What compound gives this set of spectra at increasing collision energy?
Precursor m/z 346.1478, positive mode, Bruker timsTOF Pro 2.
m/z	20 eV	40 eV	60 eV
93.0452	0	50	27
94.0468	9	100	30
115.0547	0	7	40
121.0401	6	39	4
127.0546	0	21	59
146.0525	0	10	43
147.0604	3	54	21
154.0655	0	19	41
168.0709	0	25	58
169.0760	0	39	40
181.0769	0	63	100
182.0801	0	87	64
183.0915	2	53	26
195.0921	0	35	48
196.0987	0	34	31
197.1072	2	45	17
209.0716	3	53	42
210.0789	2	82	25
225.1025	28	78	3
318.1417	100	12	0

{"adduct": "[M+H]+", "fragments": "196.0987 C8H11FN5+; 182.0801 C10H10F2N+; 154.0655 C11H8N+; 147.0604 C10H8F+; 127.0546 C10H7+; 115.0547 C9H7+; 94.0468 C3H6F2N+", "formula": "C17H17F2N5O", "smiles": "CN(C(=O)c1ccn2nnnc2c1)C(CCc1ccccc1)C(F)F"}
